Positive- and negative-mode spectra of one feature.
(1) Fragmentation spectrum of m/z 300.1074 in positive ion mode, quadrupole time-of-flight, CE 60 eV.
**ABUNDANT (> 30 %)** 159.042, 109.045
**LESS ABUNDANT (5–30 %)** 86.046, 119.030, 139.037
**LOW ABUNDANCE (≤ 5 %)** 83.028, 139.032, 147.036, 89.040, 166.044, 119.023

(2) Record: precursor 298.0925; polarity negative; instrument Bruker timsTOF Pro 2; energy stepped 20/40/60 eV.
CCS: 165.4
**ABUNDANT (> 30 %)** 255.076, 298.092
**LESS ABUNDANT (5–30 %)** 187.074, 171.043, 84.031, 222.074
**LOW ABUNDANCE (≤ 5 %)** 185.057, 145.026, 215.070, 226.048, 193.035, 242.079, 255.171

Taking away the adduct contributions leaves 299.1001 from 300.1074 as [M+H]+; 299.0998 from 298.0925 as [M-H]-.
1. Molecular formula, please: C12H12F3N5O
2. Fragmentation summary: from the [M-H]- precursor, 187.074 C10H10F3-, 185.057 C10H8F3-, 171.043 C9H6F3-, 84.031 CH2N5-
3. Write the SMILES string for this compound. CCC(C(=O)Nc1nnn[nH]1)c1cccc(C(F)(F)F)c1
4. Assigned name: N-(1H-1,2,3,4-tetrazol-5-yl)-2-[3-(trifluoromethyl)phenyl]butanamide
